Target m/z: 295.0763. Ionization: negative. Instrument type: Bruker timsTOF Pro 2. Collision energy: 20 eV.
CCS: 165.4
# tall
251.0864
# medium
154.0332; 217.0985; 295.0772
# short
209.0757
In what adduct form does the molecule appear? [M-H]-. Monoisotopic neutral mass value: 296.0831. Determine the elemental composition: C13H16N2O4S. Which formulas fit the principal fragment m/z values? 251.0864 C12H15N2O2S-; 154.0332 C7H8NOS-. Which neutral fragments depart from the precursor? CO2 (carbon dioxide) to 251.0864. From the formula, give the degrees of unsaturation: 7. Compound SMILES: CC(=O)NCc1ccc(C(=O)N2CCCC2C(=O)O)s1. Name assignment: (2R)-1-[5-(acetamidomethyl)thiophene-2-carbonyl]pyrrolidine-2-carboxylic acid.
